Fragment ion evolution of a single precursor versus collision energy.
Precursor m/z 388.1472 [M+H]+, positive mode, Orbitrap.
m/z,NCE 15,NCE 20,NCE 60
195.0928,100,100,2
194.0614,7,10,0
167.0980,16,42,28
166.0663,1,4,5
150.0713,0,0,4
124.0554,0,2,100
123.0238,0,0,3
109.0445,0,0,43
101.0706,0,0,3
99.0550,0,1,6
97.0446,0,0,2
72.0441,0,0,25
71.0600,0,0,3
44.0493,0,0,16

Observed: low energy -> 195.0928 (C10H12FN2O+) base peak; high energy -> 124.0554 (C7H7FN+) base peak.
Formula: C20H19F2N3O3
Smiles: O=C(Cc1cccc(F)c1)NCC(=O)N1CCNC(=O)C1c1ccccc1F
